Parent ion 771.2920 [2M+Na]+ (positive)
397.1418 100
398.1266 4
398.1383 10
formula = C16H26N2O6S
instrument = Bruker timsTOF Pro 2
collision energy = 20 eV
ccs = 257.9
